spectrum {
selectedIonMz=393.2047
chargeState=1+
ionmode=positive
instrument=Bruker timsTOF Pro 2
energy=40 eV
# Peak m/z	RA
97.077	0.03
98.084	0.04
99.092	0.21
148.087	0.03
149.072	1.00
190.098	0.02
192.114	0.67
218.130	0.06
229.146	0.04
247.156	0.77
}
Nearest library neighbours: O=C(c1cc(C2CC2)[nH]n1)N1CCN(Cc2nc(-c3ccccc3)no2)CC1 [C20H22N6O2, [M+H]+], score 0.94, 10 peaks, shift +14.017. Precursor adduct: [M+H]+. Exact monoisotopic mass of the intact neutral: 392.1961. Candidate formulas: C15H29ClF4N4O (+2.1 ppm), C21H24N6O2 (+3.4 ppm), C16H30FN4O4P (-3.7 ppm), C18H34ClN2O3P (-5.4 ppm), C15H26F6N4O (-9.3 ppm); 86 CHNOPSFCl formulas within 10 ppm. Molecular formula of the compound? C21H24N6O2. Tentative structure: c1ccccc1-c1noc(CN2CCN(C(=O)c3[nH]nc4c3CCCC4)CC2)n1.
